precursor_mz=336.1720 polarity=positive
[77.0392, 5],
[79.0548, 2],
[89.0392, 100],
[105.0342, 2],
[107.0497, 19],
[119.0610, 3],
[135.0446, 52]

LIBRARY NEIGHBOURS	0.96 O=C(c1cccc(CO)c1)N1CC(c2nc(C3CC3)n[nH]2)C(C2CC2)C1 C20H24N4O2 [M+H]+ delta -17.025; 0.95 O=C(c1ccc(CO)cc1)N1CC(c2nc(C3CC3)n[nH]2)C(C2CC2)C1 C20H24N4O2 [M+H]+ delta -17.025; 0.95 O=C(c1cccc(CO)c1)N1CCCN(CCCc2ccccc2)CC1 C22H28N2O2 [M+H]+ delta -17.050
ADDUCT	[M+H]+
NEUTRAL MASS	335.1634
FORMULA	C20H21N3O2
SMILES	O=C(c1cccc(CO)c1)N1CCCC(n2cnc3ccccc32)C1
INSTRUMENT	Bruker timsTOF Pro 2
COLLISION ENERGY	60 eV
